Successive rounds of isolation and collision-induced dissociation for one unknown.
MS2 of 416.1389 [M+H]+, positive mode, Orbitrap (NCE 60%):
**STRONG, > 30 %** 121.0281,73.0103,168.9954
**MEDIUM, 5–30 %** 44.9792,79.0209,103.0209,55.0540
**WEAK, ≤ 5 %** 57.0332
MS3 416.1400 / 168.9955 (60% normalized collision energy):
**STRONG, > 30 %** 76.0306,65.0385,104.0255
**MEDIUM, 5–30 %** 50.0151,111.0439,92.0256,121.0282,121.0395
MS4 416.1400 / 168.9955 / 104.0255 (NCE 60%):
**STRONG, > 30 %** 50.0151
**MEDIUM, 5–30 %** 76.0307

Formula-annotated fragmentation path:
C19H22N5O4S+, minus C12H17N5O gives C7H5O3S+, minus HO2S gives C7H4O+
{"formula": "C19H21N5O4S", "smiles": "N#Cc1c(N2CCOCC2)n[nH]c1NC(=O)c1ccc(S(=O)(=O)CC2CC2)cc1"}
